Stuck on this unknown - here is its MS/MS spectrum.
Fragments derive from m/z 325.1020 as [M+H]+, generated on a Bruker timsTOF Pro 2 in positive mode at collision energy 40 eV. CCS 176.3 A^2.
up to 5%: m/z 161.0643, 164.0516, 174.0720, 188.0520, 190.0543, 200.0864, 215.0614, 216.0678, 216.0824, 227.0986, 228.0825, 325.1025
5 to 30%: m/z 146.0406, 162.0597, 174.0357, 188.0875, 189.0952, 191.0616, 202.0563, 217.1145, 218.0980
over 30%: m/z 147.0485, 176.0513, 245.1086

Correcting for [M+H]+, the parent compound comes out at 325.1020 - 1.0073 = 324.0947 Da.
Taking C15H17FN2O3S from the 73 candidates at 10 ppm (+1.0 ppm error, RDBE 8).
Top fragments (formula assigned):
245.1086 C14H14FN2O+, loss of CH4O2S
217.1145 C13H14FN2+, loss of C2H4O3S
191.0616 C10H8FN2O+, loss of C5H10O2S
176.0513 C10H7FNO+, loss of C5H11NO2S
174.0357 C10H5FNO+, loss of C5H13NO2S
162.0597 C6H12NO2S+, loss of C9H6FNO
146.0406 C9H5FN+, loss of C6H13NO3S
Fragment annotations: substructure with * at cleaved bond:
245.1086 *C(C)(C)CNC(=O)c1cnc2ccc(F)cc2c1
191.0616 *NC(=O)c1cnc2ccc(F)cc2c1
176.0513 *C(=O)c1cnc2ccc(F)cc2c1
174.0357 *C(=O)c1cnc2ccc(F)cc2c1
We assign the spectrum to 6-fluoro-N-(2-methanesulfonyl-2-methylpropyl)quinoline-3-carboxamide, formula C15H17FN2O3S, SMILES CC(C)(CNC(=O)c1cnc2ccc(F)cc2c1)S(C)(=O)=O.
